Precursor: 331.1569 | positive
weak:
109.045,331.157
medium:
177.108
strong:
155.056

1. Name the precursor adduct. [M+H]+
2. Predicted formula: C17H19FN4O2
3. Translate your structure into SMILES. O=C(NO)c1cnc(NC2(c3cccc(F)c3)CCCCC2)nc1
4. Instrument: Orbitrap ID-X
5. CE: NCE 20
